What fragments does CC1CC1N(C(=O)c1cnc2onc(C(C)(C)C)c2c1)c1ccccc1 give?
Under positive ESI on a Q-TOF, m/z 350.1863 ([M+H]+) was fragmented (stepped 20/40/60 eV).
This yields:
strong (>30%): 294.124 [C17H16N3O2+]
medium (5-30%): 77.039 [C6H5+] 120.032 [C6H4N2O+] 132.081 [C9H10N+] 147.020 [C7H3N2O2+] 148.112 [C10H14N+] 203.082 [C11H11N2O2+] 252.077 [C14H10N3O2+]
